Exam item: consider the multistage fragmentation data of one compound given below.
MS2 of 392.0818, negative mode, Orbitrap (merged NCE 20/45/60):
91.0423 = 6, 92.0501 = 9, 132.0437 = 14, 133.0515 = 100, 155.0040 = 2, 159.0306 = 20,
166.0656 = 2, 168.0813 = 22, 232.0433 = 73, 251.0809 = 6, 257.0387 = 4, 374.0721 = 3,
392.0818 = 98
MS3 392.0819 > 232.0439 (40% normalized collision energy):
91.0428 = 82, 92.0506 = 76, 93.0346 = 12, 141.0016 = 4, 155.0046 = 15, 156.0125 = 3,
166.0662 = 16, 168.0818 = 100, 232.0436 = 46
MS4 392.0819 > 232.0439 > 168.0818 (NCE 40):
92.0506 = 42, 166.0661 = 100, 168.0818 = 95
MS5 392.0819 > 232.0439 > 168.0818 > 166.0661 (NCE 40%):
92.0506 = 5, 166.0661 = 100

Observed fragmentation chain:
C19H14N5O3S- -(C7H4N4O)-> C12H10NO2S-
ADDUCT	[M-H]-
FORMULA	C19H15N5O3S
SMILES	O=C(Nc1nc2ccncc2[nH]1)c1ccc(NS(=O)(=O)c2ccccc2)cc1
